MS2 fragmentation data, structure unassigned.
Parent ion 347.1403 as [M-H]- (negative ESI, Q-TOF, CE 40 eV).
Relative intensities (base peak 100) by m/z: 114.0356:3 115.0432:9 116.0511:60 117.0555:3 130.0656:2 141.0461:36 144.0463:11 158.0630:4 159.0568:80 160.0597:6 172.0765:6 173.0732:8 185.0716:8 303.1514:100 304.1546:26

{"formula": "C21H20N2O3", "groups": "carboxylic acid; amide; benzene ring; indole; piperidine", "name": "1-(1H-indole-7-carbonyl)-4-phenylpiperidine-4-carboxylic acid", "smiles": "O=C(c1cccc2cc[nH]c12)N1CCC(C(=O)O)(c2ccccc2)CC1"}
